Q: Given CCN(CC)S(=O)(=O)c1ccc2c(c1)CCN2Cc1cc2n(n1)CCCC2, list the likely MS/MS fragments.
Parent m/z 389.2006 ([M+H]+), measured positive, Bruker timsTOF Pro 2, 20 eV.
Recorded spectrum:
**>30%** 135.0925; 252.1500; 253.1572; 316.1124
**5-30%** 268.1453; 389.2014
